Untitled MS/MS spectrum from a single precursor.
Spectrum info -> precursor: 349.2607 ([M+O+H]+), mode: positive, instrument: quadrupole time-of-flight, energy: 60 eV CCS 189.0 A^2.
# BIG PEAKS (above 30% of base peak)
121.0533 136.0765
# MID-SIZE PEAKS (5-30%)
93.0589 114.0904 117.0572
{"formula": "C19H32N4O", "smiles": "CC(C)c1[nH]ccc1C(=O)N1CCN(C2CCN(C)CC2)C(C)C1"}
